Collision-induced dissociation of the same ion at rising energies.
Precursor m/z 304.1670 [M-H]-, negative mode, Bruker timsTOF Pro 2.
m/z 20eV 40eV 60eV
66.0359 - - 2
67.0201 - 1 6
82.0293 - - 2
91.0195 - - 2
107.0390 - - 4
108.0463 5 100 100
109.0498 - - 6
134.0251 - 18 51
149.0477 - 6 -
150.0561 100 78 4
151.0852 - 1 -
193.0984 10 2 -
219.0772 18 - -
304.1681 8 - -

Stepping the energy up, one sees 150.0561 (C8H8NO2-) lose its lead to 108.0463 (C6H6NO-).
1. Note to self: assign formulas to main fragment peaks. 219.0772 C11H11N2O3-, 193.0984 C10H13N2O2-, 150.0561 C8H8NO2-, 134.0251 C7H4NO2-, 108.0463 C6H6NO-
2. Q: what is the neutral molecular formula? C16H23N3O3
3. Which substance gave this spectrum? N-(3-{2-[(cyclopentylcarbamoyl)amino]ethoxy}phenyl)acetamide
4. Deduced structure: CC(=O)Nc1cccc(OCCNC(=O)NC2CCCC2)c1
